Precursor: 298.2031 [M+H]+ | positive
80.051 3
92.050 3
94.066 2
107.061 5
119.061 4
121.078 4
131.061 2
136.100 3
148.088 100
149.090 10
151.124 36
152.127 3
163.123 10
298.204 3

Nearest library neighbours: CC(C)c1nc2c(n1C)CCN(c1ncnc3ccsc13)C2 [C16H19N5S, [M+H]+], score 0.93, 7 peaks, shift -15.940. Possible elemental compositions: C17H23N5 (+1.6 ppm), C14H24FN5O (-2.2 ppm), C9H27N7O2S (+3.8 ppm), C14H29F2NOS (+6.8 ppm), C11H28ClN5O2 (+9.0 ppm); 13 CHNOPSFCl formulas within 10 ppm. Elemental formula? C17H23N5. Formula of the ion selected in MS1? C17H24N5+. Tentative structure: c1(C(C)C)nc2c(n1C)CCN(c1ncnc3c1CCC3)C2. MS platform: Bruker timsTOF Pro 2. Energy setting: 40 eV. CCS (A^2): 176.0.
